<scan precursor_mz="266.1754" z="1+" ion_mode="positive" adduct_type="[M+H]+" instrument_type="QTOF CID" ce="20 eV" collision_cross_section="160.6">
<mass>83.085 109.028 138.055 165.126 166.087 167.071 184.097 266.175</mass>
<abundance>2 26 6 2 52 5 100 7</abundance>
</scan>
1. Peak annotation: 184.097 C9H14NO3+; 167.071 C9H11O3+; 166.087 C9H12NO2+; 138.055 C7H8NO2+; 109.028 C6H5O2+
2. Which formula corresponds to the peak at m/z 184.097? C9H14NO3+
3. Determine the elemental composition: C15H23NO3
4. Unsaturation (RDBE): 5
5. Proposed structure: C(=O)(c1occc1C)N(CCCO)C1CCCCC1
